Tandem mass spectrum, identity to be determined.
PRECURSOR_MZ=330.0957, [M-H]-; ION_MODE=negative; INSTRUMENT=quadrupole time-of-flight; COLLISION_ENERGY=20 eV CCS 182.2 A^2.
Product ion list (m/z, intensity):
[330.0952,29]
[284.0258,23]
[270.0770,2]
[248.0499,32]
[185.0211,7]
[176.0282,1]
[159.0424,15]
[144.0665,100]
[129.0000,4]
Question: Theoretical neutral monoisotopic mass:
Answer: 331.1031
Question: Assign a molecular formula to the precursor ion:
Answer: C15H15F3NO4-
Question: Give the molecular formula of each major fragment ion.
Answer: 159.0424 C8H6F3-, 144.0665 C6H10NO3-
Question: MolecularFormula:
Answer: C15H16F3NO4
Question: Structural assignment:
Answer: O=C(O)CC1CN(C(=O)Cc2ccccc2C(F)(F)F)CCO1
